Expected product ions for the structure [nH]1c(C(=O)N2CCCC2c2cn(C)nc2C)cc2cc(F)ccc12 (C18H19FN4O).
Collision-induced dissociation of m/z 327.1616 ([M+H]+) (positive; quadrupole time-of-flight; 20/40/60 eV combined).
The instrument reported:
{70.065 | 0.15 [C4H8N+]; 93.058 | 0.02; 97.076 | 0.12 [C5H9N2+]; 107.030 | 0.24; 108.081 | 0.02 [C7H10N+]; 109.076 | 0.03 [C6H9N2+]; 134.041 | 0.23 [C8H5FN+]; 149.108 | 0.12 [C9H13N2+]; 162.035 | 1.00 [C9H5FNO+]; 166.134 | 0.15 [C9H16N3+]; 231.093 | 0.20 [C13H12FN2O+]; 327.162 | 0.51 [C18H20FN4O+]}
Collision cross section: 185.0
